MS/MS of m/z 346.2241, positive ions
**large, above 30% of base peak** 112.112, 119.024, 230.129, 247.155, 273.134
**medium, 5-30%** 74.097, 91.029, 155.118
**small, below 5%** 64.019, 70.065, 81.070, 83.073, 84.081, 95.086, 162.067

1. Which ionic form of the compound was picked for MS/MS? [M+H]+
2. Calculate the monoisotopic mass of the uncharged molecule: 345.2165
3. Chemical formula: C18H27N5O2
4. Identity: 3-tert-butyl-1-{1-[1-(5-cyano-1H-pyrrole-3-carbonyl)piperidin-3-yl]ethyl}urea
5. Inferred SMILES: CC(NC(=O)NC(C)(C)C)C1CCCN(C(=O)c2c[nH]c(C#N)c2)C1
6. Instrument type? Bruker timsTOF Pro 2
7. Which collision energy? 20/40/60 eV combined
8. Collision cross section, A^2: 190.6
